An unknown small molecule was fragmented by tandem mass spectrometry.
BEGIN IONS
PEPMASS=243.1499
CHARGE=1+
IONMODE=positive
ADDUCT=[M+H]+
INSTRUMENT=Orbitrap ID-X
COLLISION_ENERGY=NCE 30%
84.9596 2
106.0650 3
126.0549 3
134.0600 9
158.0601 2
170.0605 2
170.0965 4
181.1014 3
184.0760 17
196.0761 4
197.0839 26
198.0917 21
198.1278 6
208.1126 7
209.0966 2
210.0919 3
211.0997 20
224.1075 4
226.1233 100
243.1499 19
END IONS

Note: [M+H]+ assumed; M = 243.1499 - 1.0073 = 242.1426 Da.
Within 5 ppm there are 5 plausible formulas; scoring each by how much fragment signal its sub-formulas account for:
C7H20ClFN6 +1.7 ppm, 79%
C12H19FN2O2 -1.8 ppm, 3%
C15H18N2O +2.9 ppm, 90%
C13H23O2P -3.9 ppm, 0%
In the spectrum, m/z 198.1278 is attributed to C14H16N+ from C15H18N2O, which C7H20ClFN6 cannot reproduce.
The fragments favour C15H18N2O (+2.9 ppm; RDBE 8).
Explained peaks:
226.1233 C15H16NO+, loss of ammonia (H3N)
211.0997 C14H13NO+, loss of CH6N
208.1126 C15H14N+, loss of H5NO
198.0917 C13H12NO+, loss of C2H7N
197.0839 C13H11NO+, loss of C2H8N
184.0760 C12H10NO+, loss of C3H9N
134.0600 C8H8NO+, loss of C7H11N
Interpreted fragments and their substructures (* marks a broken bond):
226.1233 *C12CC(C)=CC(Cc3[nH]c(=O)ccc31)C2=CC
Which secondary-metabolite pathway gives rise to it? Alkaloids; Pseudoalkaloids
Identified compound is Huperzine A; C15H18N2O; C1=C(C)CC2(N)C(=CC)C1Cc1[nH]c(=O)ccc12
